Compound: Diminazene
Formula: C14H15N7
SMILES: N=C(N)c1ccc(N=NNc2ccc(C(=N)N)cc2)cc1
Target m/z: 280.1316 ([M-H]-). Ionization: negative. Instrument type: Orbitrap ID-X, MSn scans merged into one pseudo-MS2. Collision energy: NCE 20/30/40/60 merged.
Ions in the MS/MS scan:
280.131 (210),
252.125 (999),
235.098 (621),
218.072 (449),
216.056 (355),
210.103 (330),
193.077 (191),
168.081 (119)
